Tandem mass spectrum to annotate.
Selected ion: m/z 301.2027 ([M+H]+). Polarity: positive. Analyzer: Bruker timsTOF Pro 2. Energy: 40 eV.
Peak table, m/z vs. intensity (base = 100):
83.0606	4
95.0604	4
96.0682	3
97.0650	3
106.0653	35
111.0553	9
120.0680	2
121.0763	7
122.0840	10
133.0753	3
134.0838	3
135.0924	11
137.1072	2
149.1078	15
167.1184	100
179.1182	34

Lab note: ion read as [M+H]+, so M = 301.2027 - 1.0073 = 300.1954 Da.
10 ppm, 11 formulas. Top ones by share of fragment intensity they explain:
C17H24N4O +1.4 ppm, 100%
C14H25FN4O2 -2.4 ppm, 99%
C15H29N2O2P -4.1 ppm, 99%
Since C17H24N4O explains more fragment intensity than any rival, it was chosen (+1.4 ppm, RDBE 8).
Consistent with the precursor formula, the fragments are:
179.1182 C10H15N2O+, loss of C7H10N2
167.1184 C9H15N2O+, loss of C8H10N2
149.1078 C9H13N2+, loss of C8H12N2O
135.0924 C8H11N2+, loss of C9H14N2O
106.0653 C7H8N+, loss of C10H17N3O
Annotation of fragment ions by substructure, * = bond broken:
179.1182 *CC1CCCOC1c1nccn1C
167.1184 *C1CCCOC1c1nccn1C
149.1078 *C(*)CNCCc1cccnc1
135.0924 *CNCCc1cccnc1
With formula C17H24N4O, the structure that explains the spectrum is Cn1ccnc1C1OCCCC1CNCCc1cccnc1.
